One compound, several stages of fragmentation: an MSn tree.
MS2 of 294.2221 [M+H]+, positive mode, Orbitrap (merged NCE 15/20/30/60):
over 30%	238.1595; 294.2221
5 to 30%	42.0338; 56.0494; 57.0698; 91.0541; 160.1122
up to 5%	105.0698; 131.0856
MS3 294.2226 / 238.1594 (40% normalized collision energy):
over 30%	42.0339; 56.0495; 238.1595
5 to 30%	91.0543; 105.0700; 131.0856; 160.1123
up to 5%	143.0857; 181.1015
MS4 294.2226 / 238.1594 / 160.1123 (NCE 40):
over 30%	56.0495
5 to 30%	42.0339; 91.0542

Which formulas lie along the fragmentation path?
C21H28N+, minus C4H8 gives C17H20N+, minus C6H6 gives C11H14N+
{"formula": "C21H27N", "class": "Benzene and substituted derivatives / Diphenylmethanes", "smiles": "CC(C)(C)N1CCC(c2ccccc2)(c2ccccc2)CC1", "name": "Budipine"}
